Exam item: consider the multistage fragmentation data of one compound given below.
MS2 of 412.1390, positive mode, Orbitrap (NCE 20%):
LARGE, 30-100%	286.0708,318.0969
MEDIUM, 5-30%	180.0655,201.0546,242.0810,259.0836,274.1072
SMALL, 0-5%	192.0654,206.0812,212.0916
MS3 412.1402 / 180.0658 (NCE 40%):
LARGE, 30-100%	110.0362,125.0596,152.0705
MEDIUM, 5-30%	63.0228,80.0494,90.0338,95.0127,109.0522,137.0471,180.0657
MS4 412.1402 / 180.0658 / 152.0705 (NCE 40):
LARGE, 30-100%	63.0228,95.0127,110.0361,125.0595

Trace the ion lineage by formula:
C22H22NO7+, minus C13H12O4 gives C9H10NO3+, minus CO gives C8H10NO2+
Q: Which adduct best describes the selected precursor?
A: [M+H]+
Q: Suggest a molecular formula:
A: C22H21NO7
Q: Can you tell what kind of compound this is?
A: Benzene and substituted derivatives / Anilides
Q: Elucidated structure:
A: COC(=O)c1cc(OC)c(OC)cc1NC(=O)c1ccoc1COc1ccccc1
